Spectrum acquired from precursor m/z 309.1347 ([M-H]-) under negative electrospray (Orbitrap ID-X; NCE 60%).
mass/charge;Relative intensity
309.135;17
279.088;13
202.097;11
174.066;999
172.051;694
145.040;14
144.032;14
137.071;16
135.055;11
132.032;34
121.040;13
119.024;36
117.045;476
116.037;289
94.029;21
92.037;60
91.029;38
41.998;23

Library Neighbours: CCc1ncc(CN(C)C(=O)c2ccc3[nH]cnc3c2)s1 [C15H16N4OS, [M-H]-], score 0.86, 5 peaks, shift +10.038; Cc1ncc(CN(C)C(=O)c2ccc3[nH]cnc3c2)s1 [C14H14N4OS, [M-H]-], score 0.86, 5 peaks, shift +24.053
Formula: C17H18N4O2
Precursor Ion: C17H17N4O2-
Diagnostic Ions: 41.998 = cyanate
Groups: amide, benzene ring, pyridine, imidazole
Name: N-[(2-ETHOXYPYRIDIN-3-YL)METHYL]-N-METHYL-1H-1,3-BENZODIAZOLE-5-CARBOXAMIDE
Smiles: CCOc1ncccc1CN(C)C(=O)c1ccc2nc[nH]c2c1
